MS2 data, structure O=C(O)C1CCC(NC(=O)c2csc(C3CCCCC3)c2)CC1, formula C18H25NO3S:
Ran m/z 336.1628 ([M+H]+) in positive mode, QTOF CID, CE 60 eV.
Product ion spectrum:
77.039:14[C6H5+] 79.054:47[C6H7+] 81.070:100[C6H9+] 83.085:14[C6H11+] 85.011:63[C4H5S+] 91.054:19[C7H7+] 97.011:7[C5H5S+] 110.990:29[C5H3OS+] 117.070:8 121.066:20 128.017:11[C5H6NOS+] 193.069:84[C11H13OS+]
CCS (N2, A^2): 193.0
